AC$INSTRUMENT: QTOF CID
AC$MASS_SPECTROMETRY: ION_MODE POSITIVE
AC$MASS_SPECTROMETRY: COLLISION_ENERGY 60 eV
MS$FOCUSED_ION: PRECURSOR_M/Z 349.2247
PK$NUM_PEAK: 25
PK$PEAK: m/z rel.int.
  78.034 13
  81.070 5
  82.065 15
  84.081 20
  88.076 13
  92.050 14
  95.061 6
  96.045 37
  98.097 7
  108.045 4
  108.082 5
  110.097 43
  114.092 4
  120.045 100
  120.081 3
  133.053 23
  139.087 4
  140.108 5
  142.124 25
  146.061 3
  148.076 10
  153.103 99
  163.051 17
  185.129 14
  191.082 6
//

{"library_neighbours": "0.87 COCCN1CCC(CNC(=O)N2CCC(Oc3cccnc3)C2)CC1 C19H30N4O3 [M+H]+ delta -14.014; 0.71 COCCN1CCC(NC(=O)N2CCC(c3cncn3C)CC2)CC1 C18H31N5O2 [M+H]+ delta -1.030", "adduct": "[M+H]+", "candidate_formulas": "C18H28N4O3 (+3.7 ppm), C23H28N2O (-7.9 ppm), C18H31ClF2N2 (+8.7 ppm); 20 CHNOPSFCl formulas within 10 ppm", "formula": "C18H28N4O3", "groups": "methoxy, tertiary amine, urea, pyridine, piperidine, pyrrolidine", "smiles": "COCCN1CCC(NC(=O)N2CCC(Oc3cccnc3)C2)CC1"}
